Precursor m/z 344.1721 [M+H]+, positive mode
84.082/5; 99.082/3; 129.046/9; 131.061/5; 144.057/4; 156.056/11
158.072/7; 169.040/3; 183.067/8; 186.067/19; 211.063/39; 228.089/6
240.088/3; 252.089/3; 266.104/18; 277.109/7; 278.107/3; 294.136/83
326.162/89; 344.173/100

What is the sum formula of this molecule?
C17H21N5O3
Major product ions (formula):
326.162 C17H20N5O2+, 294.136 C16H16N5O+, 266.104 C14H12N5O+, 211.063 C11H7N4O+, 183.067 C10H7N4+
What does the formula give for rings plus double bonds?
10
Canonical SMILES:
COCCC(C)(O)CNc1nc2c(cnn2-c2ccccc2)c(=O)[nH]1
Instrument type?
Bruker timsTOF Pro 2
CE:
stepped 20/40/60 eV
CCS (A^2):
176.4
